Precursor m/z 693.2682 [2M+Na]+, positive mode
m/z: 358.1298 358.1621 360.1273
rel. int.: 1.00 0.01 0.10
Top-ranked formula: C17H22ClN3O2. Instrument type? Bruker timsTOF Pro 2. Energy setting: 20 eV. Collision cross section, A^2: 239.4.
